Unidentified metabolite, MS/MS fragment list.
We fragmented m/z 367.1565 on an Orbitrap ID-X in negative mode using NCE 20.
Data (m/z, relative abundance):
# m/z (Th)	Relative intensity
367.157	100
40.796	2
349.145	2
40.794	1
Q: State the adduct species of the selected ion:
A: [M-H]-
Q: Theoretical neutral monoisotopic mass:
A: 368.1637
Q: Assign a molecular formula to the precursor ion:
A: C23H19N4O-
Q: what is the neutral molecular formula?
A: C23H20N4O
Q: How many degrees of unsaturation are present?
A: 16
Q: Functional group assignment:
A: amide; benzene ring; pyridine; imidazole
Q: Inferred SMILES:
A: c1ccc2c(c1)CCN(C(=O)c1ccnc3nc(C)[nH]c13)C2c1ccccc1
